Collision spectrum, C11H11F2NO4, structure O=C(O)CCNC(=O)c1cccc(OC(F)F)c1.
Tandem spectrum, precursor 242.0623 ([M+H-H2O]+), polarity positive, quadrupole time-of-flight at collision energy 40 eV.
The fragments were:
> mass:95.030 I:0.653
> mass:104.985 I:0.065
> mass:171.026 I:0.824
> mass:171.036 I:0.721
> mass:186.072 I:1.000
CCS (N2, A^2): 155.0
